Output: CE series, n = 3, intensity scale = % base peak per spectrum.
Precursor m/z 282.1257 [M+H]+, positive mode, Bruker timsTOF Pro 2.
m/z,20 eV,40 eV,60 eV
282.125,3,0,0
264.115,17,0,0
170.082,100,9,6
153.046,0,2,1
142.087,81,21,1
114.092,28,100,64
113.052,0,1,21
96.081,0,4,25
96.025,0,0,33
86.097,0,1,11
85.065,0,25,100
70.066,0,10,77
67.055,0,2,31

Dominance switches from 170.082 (C8H12NO3+) to 85.065 (C5H9O+) across the collision energy range.
1. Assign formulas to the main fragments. 264.115 C13H15FN3O2+, 170.082 C8H12NO3+, 142.087 C7H12NO2+, 114.092 C6H12NO+, 113.052 C5H6FN2+, 96.081 C6H10N+, 96.025 C5H3FN+, 86.097 C5H12N+
2. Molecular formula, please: C13H16FN3O3
3. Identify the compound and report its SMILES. O=C(CN1CCCCC(O)C1=O)Nc1ccc(F)cn1
